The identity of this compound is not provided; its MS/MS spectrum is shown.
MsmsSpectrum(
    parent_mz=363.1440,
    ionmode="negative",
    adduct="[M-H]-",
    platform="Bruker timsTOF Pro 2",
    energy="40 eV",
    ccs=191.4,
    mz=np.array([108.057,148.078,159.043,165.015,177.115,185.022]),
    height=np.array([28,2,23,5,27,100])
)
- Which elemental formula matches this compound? C18H19F3N4O
- Please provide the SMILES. Cc1nccc(N2CCN(C(=O)Cc3cccc(C(F)(F)F)c3)CC2)n1
